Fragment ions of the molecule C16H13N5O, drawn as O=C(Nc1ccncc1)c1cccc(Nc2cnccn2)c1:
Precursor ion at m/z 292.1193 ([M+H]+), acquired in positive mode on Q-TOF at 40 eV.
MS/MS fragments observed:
92.0502/25|96.0451/110|116.0502/35|143.0608/178|169.0638/35|170.0721/999|198.0668/184
Ion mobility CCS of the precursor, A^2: 176.6
